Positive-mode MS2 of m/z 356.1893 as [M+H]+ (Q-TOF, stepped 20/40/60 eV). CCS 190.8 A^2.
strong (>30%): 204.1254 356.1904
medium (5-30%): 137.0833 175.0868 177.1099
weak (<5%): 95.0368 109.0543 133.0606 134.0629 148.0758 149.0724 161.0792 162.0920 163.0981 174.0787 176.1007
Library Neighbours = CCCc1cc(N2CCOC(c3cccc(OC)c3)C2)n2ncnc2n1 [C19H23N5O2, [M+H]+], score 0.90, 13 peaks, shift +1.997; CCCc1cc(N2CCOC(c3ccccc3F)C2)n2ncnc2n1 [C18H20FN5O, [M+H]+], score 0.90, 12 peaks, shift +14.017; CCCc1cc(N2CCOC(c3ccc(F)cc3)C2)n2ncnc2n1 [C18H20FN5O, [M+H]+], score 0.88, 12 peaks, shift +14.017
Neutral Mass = 355.1808
Formula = C19H22FN5O
Fragments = 162.0920 C10H12NO+, 148.0758 C9H10NO+
Smiles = n12ncnc1nc(CCC)cc2N1CCOC(c2ccc(F)c(C)c2)C1
